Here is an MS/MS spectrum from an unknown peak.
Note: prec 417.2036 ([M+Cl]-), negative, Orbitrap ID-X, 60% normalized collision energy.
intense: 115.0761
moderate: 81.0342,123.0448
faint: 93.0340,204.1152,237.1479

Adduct [M+Cl]- -> M = 417.2036 - 34.9694 = 382.2342 Da
Mass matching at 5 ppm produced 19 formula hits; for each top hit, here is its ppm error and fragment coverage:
C22H35FO2S +0.1 ppm, 98%
C14H31FN6O5 +0.5 ppm, 68%
C21H34O6 -3.5 ppm, 100%
C17H30N6O4 +3.5 ppm, 100%
Parsimony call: C21H34O6 (-3.5 ppm, RDBE 5) beats C17H30N6O4, which covers the fragments equally but needs more heteroatom kinds.
Fragment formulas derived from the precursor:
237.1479 C14H21O3-, loss of C7H13ClO3
123.0448 C7H7O2-, loss of C14H27ClO4
115.0761 C6H11O2-, loss of C15H23ClO4
81.0342 C5H5O-, loss of C16H29ClO5
What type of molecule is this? Organoheterocyclic compounds / Naphthofurans
The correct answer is (1,9,9b-trihydroxy-6,6,9a-trimethyl-3,5,5a,7,8,9-hexahydro-1H-benzo[e][2]benzofuran-5-yl) hexanoate, C21H34O6, SMILES CCCCCC(=O)OC1C=C2COC(O)C2(O)C2(C)C(O)CCC(C)(C)C12.
